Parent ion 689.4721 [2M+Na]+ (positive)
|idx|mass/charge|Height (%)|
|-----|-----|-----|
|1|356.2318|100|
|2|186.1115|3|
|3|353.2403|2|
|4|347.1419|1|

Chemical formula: C19H31N3O2. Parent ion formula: C38H62N6NaO4+. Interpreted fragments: 356.2318 C19H31N3NaO2+. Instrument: Bruker timsTOF Pro 2. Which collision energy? 40 eV. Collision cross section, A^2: 267.9.
